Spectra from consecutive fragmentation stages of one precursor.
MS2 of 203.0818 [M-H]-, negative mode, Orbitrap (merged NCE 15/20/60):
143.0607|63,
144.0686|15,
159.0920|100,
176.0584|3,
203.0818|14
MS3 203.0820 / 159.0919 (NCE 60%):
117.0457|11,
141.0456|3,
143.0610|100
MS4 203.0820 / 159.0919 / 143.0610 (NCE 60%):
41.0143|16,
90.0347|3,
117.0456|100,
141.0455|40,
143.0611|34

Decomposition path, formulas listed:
C11H11N2O2-, minus CO2 gives C10H11N2-, minus CH4 gives C9H7N2-
FORMULA: C11H12N2O2
SMILES: CCc1nc2ccccc2n1CC(=O)O
